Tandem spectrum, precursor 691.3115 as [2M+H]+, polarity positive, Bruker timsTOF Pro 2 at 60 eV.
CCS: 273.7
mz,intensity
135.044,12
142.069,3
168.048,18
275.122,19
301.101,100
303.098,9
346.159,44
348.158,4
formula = C18H23N3O2S
fragments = 275.122 C15H19N2OS+; 168.048 C8H10NOS+; 142.069 C7H12NS+
groups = amide, benzene ring, thiazole
smiles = CCNC(=O)c1ccc(NC(=O)c2cnc(C(C)(C)C)s2)c(C)c1
name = 2-tert-butyl-N-[4-(ethylcarbamoyl)-2-methylphenyl]-1,3-thiazole-5-carboxamide
